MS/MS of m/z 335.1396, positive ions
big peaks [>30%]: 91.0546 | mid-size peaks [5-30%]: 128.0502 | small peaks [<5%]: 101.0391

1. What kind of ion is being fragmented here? [M+Na]+
2. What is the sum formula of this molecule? C15H24N2O3S
3. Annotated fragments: 128.0502 C4H11NNaS+; 91.0546 C7H7+
4. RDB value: 5
5. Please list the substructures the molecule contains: methoxy; sulfonamide; benzene ring; piperidine
6. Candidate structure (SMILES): COc1ccccc1CCNS(=O)(=O)N1CCCC(C)C1
7. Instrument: Bruker timsTOF Pro 2
8. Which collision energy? 60 eV
9. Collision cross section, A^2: 174.5
